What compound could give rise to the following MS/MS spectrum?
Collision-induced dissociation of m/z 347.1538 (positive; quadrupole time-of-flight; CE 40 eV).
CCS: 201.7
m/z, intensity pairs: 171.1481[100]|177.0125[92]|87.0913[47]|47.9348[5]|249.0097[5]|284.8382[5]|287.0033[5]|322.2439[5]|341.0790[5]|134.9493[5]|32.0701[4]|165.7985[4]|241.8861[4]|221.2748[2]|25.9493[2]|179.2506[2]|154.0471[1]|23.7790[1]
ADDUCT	[M+H]+
NEUTRAL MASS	346.1463
PRECURSOR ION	C17H23N4O2S+
FORMULA	C17H22N4O2S
RDBE	9
GROUPS	amide; tertiary amine; piperazine; thiophene; pyrazole
SMILES	O=C(c1c[nH]nc1-c1ccsc1)N1CCN(C2CCOCC2)CC1
